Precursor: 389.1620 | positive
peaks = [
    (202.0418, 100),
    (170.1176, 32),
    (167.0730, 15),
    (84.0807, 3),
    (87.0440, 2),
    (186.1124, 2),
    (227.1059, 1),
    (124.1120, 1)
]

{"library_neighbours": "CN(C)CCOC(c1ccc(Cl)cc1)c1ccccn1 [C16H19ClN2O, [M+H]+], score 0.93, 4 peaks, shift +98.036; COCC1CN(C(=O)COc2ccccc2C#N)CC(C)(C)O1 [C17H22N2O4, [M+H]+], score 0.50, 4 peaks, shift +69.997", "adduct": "[M+H]+", "candidate_formulas": "C19H21FN4O4 (+0.1 ppm), C17H29ClF3O2P (+0.4 ppm), C21H25ClN2O3 (-1.7 ppm); 56 CHNOPSFCl formulas within 5 ppm", "formula": "C21H25ClN2O3", "precursor_ion": "C21H26ClN2O3+", "fragments": "202.0418 C12H9ClN+, 170.1176 C9H16NO2+, 167.0730 C12H9N+", "diagnostic_ions": "84.0807 = tetrahydropyridinium (piperidine type)", "smiles": "N1(CCCC(=O)O)CCC(OC(c2ccc(Cl)cc2)c2ccccn2)CC1", "name": "Bepotastine", "instrument": "Orbitrap ID-X", "collision_energy": "NCE 30%"}
